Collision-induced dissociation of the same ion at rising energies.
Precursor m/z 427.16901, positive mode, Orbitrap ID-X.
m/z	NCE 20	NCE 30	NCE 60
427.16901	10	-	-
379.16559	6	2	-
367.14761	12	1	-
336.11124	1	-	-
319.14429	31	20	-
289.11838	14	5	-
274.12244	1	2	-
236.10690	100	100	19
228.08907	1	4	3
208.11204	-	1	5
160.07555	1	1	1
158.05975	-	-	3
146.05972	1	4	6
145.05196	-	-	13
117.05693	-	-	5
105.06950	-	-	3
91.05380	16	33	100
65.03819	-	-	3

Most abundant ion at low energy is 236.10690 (C16H14NO+); at high energy it is 91.05380 (C7H7+).
Note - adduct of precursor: [M+H]+. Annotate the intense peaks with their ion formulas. 367.14761 C21H23N2O2S+; 319.14429 C20H19N2O2+; 289.11838 C15H17N2O4+; 236.10690 C16H14NO+; 145.05196 C9H7NO+; 91.05380 C7H7+. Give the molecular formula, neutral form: C23H26N2O4S. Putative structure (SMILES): COC(=O)C(CCSC)NC(=O)Cn1ccc2cc(OCc3ccccc3)ccc21.
